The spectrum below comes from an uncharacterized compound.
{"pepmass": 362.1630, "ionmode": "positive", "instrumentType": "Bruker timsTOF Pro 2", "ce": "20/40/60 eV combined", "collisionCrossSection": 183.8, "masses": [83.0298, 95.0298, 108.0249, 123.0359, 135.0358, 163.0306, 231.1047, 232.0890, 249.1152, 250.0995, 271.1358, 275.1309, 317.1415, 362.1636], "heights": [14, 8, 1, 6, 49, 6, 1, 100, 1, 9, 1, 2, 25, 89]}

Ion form [M+H]+; neutral M computed as 362.1630 - 1.0073 = 361.1557.
Within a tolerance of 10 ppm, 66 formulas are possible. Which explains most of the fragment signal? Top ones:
C18H24N3O3P +0.5 ppm, 90%
C14H21F2N5O4 -1.2 ppm, 97%
C17H20FN5O3 +2.0 ppm, 100%
C11H21FN9O2P +4.8 ppm, 100%
Coverage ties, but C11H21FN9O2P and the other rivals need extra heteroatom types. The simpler C17H20FN5O3 is right (+2.0 ppm; RDBE 10).
Assign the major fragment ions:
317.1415 C16H18FN4O2+, loss of formamide (or NH3 + CO) (CH3NO)
232.0890 C12H11FN3O+, loss of C5H10N2O2
95.0298 C6H4F+, loss of C11H17N5O3
Possible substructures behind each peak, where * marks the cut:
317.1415 *C1CN(C(=O)c2nc(CCC)n(-c3ccccc3F)n2)CCO1
232.0890 *C(=O)c1nc(CCC)n(-c2ccccc2F)n1
95.0298 *c1ccccc1F
The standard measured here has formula C17H20FN5O3 and structure CCCc1nc(C(=O)N2CCOC(C(N)=O)C2)nn1-c1ccccc1F.
Isomers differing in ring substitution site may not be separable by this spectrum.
